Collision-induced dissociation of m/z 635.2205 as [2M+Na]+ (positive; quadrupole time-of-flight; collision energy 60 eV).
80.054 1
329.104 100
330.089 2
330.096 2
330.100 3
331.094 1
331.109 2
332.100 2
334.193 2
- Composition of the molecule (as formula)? C14H18N4O2S
- Functional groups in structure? amide, methoxy, pyrrolidine, pyrazole, thiazole
- SMILES: COCc1nc(C(=O)N2CCCC2Cn2cccn2)cs1
